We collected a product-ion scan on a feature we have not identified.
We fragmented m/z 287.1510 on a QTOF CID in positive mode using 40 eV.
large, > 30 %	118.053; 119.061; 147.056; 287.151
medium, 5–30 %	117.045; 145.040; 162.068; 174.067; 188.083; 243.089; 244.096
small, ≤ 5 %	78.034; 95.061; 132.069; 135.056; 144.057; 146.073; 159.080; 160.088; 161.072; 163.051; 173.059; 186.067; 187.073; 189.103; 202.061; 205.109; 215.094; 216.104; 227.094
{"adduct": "[M+H]+", "formula": "C15H18N4O2", "smiles": "c1cn2cc(C(=O)N3CCNC(=O)C3CCC)ccc2n1"}
